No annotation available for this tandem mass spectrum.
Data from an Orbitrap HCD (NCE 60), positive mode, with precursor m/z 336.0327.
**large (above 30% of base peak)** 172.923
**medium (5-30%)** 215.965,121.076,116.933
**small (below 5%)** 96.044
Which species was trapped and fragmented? [M+H]+. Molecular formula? C14H14BrN3O2. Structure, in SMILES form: c1cccc(N2CCN(C(=O)c3ccc(Br)o3)CC2)n1.
